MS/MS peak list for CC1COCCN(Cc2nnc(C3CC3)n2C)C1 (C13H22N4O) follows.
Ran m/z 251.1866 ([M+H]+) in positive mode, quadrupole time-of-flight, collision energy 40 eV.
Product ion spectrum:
tall: 128.108 [C7H14NO+]
medium: 72.082 [C4H10N+]
short: 86.060 [C4H8NO+] 98.097 [C6H12N+] 234.161 [C13H20N3O+]
